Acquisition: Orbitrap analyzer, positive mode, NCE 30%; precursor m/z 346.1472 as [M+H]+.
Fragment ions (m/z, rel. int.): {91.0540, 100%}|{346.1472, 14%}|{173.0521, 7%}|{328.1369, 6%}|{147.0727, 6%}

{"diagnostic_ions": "91.0540 = benzyl/tropylium", "formula": "C17H17F2N5O", "groups": "amide, benzene ring, pyrazole", "name": "N-(1-benzyl-1H-pyrazol-3-yl)-1-(difluoromethyl)-3,5-dimethyl-1H-pyrazole-4-carboxamide", "smiles": "Cc1nn(C(F)F)c(C)c1C(=O)Nc1ccn(Cc2ccccc2)n1"}
